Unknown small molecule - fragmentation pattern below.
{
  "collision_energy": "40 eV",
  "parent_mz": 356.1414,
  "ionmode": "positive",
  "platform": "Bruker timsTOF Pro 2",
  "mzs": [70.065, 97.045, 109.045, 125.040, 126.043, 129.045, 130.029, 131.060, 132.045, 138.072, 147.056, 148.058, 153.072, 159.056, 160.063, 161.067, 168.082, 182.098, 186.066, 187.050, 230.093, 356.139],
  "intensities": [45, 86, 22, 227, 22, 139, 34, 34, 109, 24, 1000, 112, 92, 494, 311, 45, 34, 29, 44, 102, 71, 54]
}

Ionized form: [M+H]+
Monoisotopic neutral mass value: 355.1332
Precursor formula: C19H19FN3O3+
m/z 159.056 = C9H7N2O+
Deduce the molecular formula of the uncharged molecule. C19H18FN3O3
Index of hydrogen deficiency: 12
Assigned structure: CC(COc1ccccc1F)NC(=O)Cn1cnc2ccccc2c1=O
